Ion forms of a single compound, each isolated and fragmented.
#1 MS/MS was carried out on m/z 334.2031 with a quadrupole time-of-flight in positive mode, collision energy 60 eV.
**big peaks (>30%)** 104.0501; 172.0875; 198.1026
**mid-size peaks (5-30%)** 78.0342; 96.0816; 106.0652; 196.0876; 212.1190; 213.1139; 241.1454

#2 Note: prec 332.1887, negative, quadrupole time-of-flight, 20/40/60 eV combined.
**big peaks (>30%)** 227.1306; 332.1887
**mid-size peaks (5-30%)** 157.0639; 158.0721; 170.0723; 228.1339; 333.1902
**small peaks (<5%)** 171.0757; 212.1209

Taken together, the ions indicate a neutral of 333.1958 from 334.2031 as [M+H]+; 333.1960 from 332.1887 as [M-H]-.
Question: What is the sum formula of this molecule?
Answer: C20H23N5
Question: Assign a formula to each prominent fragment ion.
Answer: from the [M-H]- precursor, 227.1306 C13H15N4-, 212.1209 C13H14N3-, 170.0723 C10H8N3-, 158.0721 C9H8N3-, 157.0639 C9H7N3-
Question: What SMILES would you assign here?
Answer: c1ccc(-c2nc(C3CCCN(CCc4cccnc4)C3)n[nH]2)cc1
Question: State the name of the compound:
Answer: 3-{2-[3-(5-phenyl-1H-1,2,4-triazol-3-yl)piperidin-1-yl]ethyl}pyridine
